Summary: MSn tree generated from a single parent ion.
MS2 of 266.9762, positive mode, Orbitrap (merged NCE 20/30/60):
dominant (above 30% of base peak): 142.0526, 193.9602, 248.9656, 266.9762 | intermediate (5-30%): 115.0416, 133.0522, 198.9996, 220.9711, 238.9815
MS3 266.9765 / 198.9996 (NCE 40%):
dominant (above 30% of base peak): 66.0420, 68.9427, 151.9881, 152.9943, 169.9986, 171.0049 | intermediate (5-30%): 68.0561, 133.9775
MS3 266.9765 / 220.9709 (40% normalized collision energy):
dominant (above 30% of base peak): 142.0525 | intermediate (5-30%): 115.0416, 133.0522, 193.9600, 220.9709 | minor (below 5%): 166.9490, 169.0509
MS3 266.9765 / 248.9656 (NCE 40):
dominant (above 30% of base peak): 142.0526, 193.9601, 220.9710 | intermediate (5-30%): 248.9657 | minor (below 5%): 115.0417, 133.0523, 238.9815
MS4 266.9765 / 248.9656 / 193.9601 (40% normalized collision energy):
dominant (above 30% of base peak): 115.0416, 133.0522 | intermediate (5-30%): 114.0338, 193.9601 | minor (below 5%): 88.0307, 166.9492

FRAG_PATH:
C10H8BrN2O2+, minus CH2O2 gives C9H6BrN2+
C10H8BrN2O2+, minus H2O gives C10H6BrN2O+, minus C2HNO gives C8H5BrN+
What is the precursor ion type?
[M+H]+
Write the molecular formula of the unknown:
C10H7BrN2O2
Can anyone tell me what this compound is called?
3-(4-bromo-1H-pyrazol-1-yl)benzoic acid
Canonical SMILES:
O=C(O)c1cccc(-n2cc(Br)cn2)c1
